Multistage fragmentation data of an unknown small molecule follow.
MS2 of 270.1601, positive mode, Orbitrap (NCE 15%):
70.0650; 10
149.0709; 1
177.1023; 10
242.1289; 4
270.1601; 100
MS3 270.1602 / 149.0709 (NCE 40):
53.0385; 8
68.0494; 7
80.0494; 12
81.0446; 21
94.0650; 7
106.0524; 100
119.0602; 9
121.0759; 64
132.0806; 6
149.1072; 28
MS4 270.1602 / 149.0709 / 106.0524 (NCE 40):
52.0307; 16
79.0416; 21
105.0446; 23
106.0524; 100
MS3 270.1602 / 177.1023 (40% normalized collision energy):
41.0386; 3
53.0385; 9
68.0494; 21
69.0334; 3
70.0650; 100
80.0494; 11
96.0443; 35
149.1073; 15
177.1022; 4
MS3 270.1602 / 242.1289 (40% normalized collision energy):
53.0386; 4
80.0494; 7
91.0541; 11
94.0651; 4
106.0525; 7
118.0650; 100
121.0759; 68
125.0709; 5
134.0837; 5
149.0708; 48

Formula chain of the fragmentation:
C16H20N3O+, minus C8H11N gives C8H9N2O+, minus C2H3O gives C6H6N2+
C16H20N3O+, minus C6H7N gives C10H13N2O+
C16H20N3O+, minus C2H4 gives C14H16N3O+
ADDUCT	[M+H]+
FORMULA	C16H19N3O
SMILES	N#CC1(CC(=O)N2CCC(Nc3ccccc3)C2)CC1
NAME	1-{2-oxo-2-[3-(phenylamino)pyrrolidin-1-yl]ethyl}cyclopropane-1-carbonitrile
